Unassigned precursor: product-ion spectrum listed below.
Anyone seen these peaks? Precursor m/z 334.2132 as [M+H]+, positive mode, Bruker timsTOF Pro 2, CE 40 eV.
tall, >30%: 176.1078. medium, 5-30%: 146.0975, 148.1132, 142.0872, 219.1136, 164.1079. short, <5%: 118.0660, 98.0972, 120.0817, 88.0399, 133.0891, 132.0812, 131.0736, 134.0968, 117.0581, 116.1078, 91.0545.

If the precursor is [M+H]+, then M = 334.2132 - 1.0073 = 333.2059 Da.
Formula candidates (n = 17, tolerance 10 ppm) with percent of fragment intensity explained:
C18H27N3O3 +2.0 ppm, 97%
C16H24FN7 -5.4 ppm, 29%
C11H24FN9O2 +6.7 ppm, 34%
Taking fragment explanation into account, C18H27N3O3 ranks highest (+2.0 ppm; RDBE 7).
Fragment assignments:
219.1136 C12H15N2O2+, loss of C6H13NO
176.1078 C11H14NO+, loss of C7H14N2O2
164.1079 C10H14NO+, loss of C8H14N2O2
148.1132 C10H14N+, loss of C8H14N2O3
146.0975 C10H12N+, loss of C8H16N2O3
142.0872 C7H12NO2+, loss of C11H16N2O
120.0817 C8H10N+, loss of C10H18N2O3
118.0660 C8H8N+, loss of C10H20N2O3
98.0972 C6H12N+, loss of C12H16N2O3
Substructure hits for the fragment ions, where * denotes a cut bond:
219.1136 *C(=O)NCc1ccccc1N1CCOCC1
176.1078 *Cc1ccccc1N1CCOCC1
164.1079 *c1ccccc1N1CCOCC1
142.0872 *C(=O)N1CCCC(CO)C1
Pretty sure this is O=C(NCc1ccccc1N1CCOCC1)N1CCCC(CO)C1 - formula checks out as C18H27N3O3.
